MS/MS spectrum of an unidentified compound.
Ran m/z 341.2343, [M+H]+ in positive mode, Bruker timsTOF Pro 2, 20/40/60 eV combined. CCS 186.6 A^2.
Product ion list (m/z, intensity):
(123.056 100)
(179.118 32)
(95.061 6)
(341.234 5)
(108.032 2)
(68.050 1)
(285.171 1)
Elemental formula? C20H28N4O. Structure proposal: CCc1c(C(=O)N2CCC(Nc3ccccc3)C2)cnn1C(C)(C)C.
